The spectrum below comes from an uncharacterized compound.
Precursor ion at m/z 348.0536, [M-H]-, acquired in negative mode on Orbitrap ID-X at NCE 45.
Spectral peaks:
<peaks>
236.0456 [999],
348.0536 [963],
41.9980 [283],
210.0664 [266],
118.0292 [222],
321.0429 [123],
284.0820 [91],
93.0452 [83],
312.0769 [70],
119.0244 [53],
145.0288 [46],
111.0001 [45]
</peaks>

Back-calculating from [M-H]-, 348.0536 + 1.0073 yields a neutral mass of 349.0609 Da.
Exam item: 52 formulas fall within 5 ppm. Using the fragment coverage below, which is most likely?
C9H10ClF2N9O2 -1.5 ppm, 100%
C19H12ClN3O2 -2.7 ppm, 100%
C11H14Cl2FN7O -3.5 ppm, 100%
Coverage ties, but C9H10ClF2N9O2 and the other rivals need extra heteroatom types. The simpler C19H12ClN3O2 is right (-2.7 ppm; RDBE 15).
The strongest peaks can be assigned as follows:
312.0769 C19H10N3O2-, loss of hydrogen chloride (ClH)
284.0820 C18H10N3O-, loss of CHClO
236.0456 C13H6N3O2-, loss of C6H5Cl
210.0664 C12H8N3O-, loss of C7H3ClO
118.0292 C7H4NO-, loss of C12H7ClN2O
93.0452 C5H5N2-, loss of C14H6ClNO2
41.9980 CNO-, loss of C18H11ClN2O; cyanate
We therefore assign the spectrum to O=C(Nc1cncc(-c2nc3ccccc3o2)c1)c1cccc(Cl)c1, a compound of formula C19H12ClN3O2.
